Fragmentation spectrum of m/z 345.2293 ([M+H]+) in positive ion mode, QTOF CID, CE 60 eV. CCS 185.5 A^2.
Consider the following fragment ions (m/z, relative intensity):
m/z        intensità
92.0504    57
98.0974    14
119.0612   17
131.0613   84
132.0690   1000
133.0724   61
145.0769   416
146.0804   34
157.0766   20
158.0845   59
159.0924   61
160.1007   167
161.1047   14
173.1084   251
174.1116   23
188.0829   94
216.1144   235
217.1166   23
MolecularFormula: C19H28N4O2. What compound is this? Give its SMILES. CCn1c(CCNC(=O)N2CCC(C)C(OC)C2)nc2ccccc21.
